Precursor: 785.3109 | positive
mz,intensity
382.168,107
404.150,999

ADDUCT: [2M+Na]+
FORMULA: C20H20FN5O2
RDBE: 13
INSTRUMENT: Bruker timsTOF Pro 2
COLLISION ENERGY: 40 eV
CCS: 261.0
